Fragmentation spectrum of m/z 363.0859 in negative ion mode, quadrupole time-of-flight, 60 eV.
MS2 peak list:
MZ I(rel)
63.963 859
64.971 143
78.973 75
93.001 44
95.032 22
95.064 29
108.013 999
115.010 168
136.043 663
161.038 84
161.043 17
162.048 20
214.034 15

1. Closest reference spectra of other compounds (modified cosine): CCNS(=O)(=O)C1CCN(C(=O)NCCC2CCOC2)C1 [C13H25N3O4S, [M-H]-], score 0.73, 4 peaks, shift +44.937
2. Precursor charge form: [M-H]-
3. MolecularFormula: C14H21FN2O4S2
4. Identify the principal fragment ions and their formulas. 136.043 C4H10NO2S-; 108.013 C2H6NO2S-; 63.963 O2S-
5. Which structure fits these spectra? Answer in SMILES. CCS(=O)(=O)N1CCC(NS(=O)(=O)Cc2ccc(F)cc2)CC1
6. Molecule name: N-[1-(ethanesulfonyl)piperidin-4-yl]-1-(4-fluorophenyl)methanesulfonamide
